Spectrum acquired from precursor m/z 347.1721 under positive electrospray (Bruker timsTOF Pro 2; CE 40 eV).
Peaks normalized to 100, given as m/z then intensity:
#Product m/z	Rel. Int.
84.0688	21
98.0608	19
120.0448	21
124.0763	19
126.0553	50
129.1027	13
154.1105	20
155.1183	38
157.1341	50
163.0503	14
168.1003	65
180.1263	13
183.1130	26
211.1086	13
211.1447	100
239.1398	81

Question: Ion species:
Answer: [M+H]+
Question: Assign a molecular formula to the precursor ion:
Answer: C17H23N4O4+
Question: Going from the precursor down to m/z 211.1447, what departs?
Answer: C6H4N2O2
Question: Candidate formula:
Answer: C17H22N4O4
Question: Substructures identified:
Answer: amide; tertiary amine; piperazine; furan
Question: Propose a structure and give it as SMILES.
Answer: O=C(CCc1nc(-c2ccco2)no1)N1CCN(C2CCOC2)CC1
